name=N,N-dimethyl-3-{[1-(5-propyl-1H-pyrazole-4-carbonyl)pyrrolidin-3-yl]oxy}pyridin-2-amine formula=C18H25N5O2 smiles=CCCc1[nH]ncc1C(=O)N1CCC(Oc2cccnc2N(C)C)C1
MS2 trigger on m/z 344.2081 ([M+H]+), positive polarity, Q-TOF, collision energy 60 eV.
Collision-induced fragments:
MAJOR [>30%]: 109.040 [C5H5N2O+] 119.061 [C7H7N2+] 124.064 137.072 [C7H9N2O+] 139.087 [C7H11N2O+] | MODERATE [5-30%]: 81.045 [C4H5N2+] 96.045 [C5H6NO+] 108.033
